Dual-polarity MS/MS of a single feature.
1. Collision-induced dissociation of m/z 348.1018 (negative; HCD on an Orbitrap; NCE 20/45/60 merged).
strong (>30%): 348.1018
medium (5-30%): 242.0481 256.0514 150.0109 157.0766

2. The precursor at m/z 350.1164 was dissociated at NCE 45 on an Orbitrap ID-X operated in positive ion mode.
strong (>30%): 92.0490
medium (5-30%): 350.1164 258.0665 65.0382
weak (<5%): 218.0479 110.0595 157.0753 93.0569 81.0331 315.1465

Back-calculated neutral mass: 349.1091 from 348.1018 as [M-H]-, 349.1091 from 350.1164 as [M+H]+.
Which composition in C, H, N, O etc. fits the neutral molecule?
C19H16ClN5
Note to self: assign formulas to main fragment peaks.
from the [M+H]+ precursor, 258.0665 C13H11ClN4+, 92.0490 C6H6N+
Identify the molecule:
3-(4-chlorophenyl)-5-methyl-N-(pyridin-3-ylmethyl)pyrazolo[1,5-a]pyrimidin-7-amine
Top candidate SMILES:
Cc1cc(NCc2cccnc2)n2ncc(-c3ccc(Cl)cc3)c2n1
